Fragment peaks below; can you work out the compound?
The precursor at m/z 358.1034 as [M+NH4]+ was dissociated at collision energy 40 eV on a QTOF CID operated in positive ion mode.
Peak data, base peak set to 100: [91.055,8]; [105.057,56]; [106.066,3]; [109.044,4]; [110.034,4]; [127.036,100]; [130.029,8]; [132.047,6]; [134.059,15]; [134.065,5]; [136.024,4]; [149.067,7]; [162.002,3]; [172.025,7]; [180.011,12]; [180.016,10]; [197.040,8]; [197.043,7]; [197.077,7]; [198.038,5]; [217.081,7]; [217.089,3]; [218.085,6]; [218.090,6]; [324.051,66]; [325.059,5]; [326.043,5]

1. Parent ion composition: C15H18F2N3O3S+
2. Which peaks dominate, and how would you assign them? 324.051 C15H12F2NO3S+; 127.036 C7H5F2+; 105.057 C7H7N+
3. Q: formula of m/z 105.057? C7H7N+
4. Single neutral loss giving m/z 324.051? H6N2
5. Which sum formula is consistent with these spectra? C15H14F2N2O3S
6. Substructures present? amide; sulfonamide; benzene ring; aryl fluoride
7. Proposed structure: c1cc(F)c(CS(=O)(=O)NCc2cccc(C(N)=O)c2)c(F)c1
8. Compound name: 3-{[(2,6-difluorophenyl)methanesulfonamido]methyl}benzamide
